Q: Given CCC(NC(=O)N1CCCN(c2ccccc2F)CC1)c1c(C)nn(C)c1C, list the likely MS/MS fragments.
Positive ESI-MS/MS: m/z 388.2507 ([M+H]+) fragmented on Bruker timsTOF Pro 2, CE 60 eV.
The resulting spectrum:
strong (>30%): 111.092 123.092 151.123
medium (5-30%): 84.045 94.066 95.074 109.077 124.056 136.097 138.072 192.106 193.078 194.129
weak (<5%): 110.097 135.093 152.088
